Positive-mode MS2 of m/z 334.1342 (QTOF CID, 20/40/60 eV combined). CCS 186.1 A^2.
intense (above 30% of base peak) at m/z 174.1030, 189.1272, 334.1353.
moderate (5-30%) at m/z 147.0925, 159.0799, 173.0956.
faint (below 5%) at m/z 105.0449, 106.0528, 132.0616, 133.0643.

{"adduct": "[M+H]+", "neutral_mass": "333.1259", "formula": "C15H19N5O2S", "fragments": "174.1030 C10H12N3+", "smiles": "Cn1cc(S(=O)(=O)Nc2ccc3[nH]c(C(C)(C)C)nc3c2)cn1"}
